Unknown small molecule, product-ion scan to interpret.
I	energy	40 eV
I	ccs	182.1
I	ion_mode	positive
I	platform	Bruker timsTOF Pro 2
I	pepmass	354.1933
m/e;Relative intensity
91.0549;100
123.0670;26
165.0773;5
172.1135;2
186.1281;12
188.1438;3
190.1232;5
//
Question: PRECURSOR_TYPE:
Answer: [M+H]+
Question: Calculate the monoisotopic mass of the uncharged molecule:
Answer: 353.1852
Question: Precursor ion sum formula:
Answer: C19H24N5O2+
Question: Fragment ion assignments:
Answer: 190.1232 C12H16NO+, 188.1438 C13H18N+, 186.1281 C13H16N+, 165.0773 C7H9N4O+, 123.0670 C5H7N4+, 91.0549 C7H7+
Question: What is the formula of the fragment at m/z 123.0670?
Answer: C5H7N4+
Question: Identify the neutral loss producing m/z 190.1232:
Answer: C7H8N4O
Question: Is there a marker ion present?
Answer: 91.0549 = benzyl/tropylium
Question: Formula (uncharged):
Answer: C19H23N5O2
Question: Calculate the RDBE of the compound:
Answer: 11
Question: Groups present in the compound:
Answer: alcohol, tertiary amine, benzene ring, piperidine, imidazole
Question: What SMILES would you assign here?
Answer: c1(CC2(O)CCCN(Cc3ccccc3)C2)nc(-c2nccn2C)no1
